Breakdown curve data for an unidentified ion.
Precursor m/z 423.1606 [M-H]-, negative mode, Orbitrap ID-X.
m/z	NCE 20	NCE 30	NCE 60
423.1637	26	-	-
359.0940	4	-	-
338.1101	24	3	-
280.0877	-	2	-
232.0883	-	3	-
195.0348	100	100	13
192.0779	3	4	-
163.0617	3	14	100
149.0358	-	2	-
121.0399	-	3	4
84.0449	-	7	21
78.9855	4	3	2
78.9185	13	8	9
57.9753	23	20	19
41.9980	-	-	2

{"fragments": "195.0348 C7H7N4OS-, 84.0449 C4H6NO-", "formula": "C21H24N6O2S", "smiles": "O=C(NCCc1c[nH]c2ccccc12)C1CCCN1c1nnc(N2CCCC2=O)s1"}
